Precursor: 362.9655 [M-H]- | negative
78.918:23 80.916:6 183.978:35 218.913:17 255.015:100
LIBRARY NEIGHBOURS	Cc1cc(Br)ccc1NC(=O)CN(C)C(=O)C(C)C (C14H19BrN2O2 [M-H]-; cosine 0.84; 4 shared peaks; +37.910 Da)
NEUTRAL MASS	363.9729
FORMULA	C11H13BrN2O5S
FRAGMENTS	218.913 C6H4BrO2S-; 78.918 Br-
SMILES	CNC(=O)CN(C)S(=O)(=O)c1ccc(C(=O)O)c(Br)c1
INSTRUMENT	Bruker timsTOF Pro 2
COLLISION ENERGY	20 eV
CCS	183.5
